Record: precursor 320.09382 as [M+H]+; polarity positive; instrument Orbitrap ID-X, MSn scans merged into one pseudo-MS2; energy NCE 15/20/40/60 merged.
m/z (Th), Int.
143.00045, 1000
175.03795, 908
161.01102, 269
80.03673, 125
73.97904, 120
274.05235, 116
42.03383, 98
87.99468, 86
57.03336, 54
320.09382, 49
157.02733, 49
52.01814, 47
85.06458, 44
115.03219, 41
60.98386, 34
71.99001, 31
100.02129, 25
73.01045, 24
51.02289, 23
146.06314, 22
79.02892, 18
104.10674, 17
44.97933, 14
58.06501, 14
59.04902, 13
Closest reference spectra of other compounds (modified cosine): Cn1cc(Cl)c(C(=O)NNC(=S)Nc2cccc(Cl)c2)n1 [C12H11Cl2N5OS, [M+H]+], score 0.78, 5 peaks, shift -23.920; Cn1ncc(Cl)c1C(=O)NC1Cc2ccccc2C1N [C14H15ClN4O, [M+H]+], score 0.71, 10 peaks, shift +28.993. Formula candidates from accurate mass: C11H18ClN5O2S (-1.3 ppm), C11H24Cl2NO3P (-1.7 ppm), C8H21N3O6S2 (-2.0 ppm), C9H22NO7PS (+3.4 ppm); 32 CHNOPSFCl formulas within 5 ppm. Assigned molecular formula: C11H18ClN5O2S. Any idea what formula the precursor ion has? C11H19ClN5O2S+. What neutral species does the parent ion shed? C2H6O (ethanol) to 274.05235. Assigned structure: CCOCCCNC(=S)NNC(=O)c1nn(C)cc1Cl.
